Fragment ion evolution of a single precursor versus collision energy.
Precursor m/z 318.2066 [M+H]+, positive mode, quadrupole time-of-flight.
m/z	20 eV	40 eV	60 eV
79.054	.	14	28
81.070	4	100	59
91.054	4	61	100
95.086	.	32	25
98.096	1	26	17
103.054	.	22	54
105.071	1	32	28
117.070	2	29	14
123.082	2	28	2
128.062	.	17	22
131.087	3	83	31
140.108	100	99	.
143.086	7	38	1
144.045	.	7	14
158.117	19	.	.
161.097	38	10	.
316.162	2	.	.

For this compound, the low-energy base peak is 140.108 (C8H14NO+) and the high-energy base peak is 91.054 (C7H7+).
Major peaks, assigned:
161.097 C11H13O+, 158.117 C8H16NO2+, 144.045 C9H6NO+, 143.086 C11H11+, 140.108 C8H14NO+, 131.087 C10H11+, 128.062 C10H8+, 123.082 C8H11O+
Q: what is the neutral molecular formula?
C19H27NO3
Molecular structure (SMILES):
O=C(CC1(O)CCCCC1)NC1(c2ccccc2)CCOCC1
